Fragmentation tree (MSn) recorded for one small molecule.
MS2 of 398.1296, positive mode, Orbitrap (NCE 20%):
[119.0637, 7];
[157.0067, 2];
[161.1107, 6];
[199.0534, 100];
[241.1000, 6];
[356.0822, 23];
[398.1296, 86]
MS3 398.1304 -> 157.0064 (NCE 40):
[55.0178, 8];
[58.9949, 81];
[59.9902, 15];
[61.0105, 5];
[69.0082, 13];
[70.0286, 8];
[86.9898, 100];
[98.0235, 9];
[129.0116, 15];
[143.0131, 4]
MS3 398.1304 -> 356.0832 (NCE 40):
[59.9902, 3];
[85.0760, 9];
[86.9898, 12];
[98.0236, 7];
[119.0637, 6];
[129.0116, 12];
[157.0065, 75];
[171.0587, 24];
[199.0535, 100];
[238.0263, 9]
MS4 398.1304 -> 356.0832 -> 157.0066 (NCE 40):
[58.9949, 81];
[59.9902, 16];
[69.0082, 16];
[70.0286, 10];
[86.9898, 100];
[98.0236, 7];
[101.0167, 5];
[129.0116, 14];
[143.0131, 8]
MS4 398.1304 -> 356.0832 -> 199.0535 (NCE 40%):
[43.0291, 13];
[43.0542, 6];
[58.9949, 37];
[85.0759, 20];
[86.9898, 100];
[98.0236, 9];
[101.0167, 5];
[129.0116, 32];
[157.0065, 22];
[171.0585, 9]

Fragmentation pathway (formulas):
C18H25ClN3O3S+ -(C3H6)-> C15H19ClN3O3S+ -(C7H8ClNO)-> C8H11N2O2S+
{"adduct": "[M+H]+", "formula": "C18H24ClN3O3S", "smiles": "C1(=NC(C)C)SC(CC(=O)Nc2cc(Cl)ccc2OC)C(=O)N1C(C)C"}
